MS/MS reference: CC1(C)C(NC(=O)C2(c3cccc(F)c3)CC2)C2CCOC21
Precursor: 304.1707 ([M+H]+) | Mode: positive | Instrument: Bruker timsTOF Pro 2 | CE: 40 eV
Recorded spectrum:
109.0454/8 [C7H6F+] | 115.0548/25 | 125.0968/3 [C8H13O+] | 133.0454/12 [C9H6F+] | 135.0609/100 [C9H8F+]
